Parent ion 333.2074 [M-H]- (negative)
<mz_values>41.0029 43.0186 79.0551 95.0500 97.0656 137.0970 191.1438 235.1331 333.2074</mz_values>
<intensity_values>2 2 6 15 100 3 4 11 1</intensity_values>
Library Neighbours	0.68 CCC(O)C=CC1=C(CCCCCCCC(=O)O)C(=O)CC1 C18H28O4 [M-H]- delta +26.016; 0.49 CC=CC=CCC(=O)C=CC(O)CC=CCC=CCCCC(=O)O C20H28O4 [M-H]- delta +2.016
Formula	C20H30O4
Fragments	235.1331 C14H19O3-; 97.0656 C6H9O-; 95.0500 C6H7O-
Class	Alcohols and polyols
Groups	carboxylic acid, ketone, alcohol
Name	challenge-153
Smiles	C=CC1(C)CC(O)C2(CCC3C(C)(C(=O)O)CCCC3(C)C2=O)C1
Instrument	Orbitrap ID-X
Collision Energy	60% (normalized)
